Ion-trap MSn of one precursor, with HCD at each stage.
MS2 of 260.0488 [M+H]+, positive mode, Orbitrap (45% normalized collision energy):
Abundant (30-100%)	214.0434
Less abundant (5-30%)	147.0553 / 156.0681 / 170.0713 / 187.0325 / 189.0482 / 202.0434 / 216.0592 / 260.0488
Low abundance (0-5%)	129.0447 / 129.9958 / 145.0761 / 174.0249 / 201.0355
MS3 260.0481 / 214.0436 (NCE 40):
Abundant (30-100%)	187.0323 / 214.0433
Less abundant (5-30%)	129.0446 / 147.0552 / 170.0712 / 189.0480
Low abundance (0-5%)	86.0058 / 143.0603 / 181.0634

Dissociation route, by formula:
C12H10N3O2S+, minus CH2O2 gives C11H8N3S+
Which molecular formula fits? C12H9N3O2S. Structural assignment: O=C([O-])C[n+]1c(-c2cscn2)[nH]c2ccccc21. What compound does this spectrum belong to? [2-(1,3-thiazol-4-yl)-1H-benzimidazol-1-yl]acetic acid.
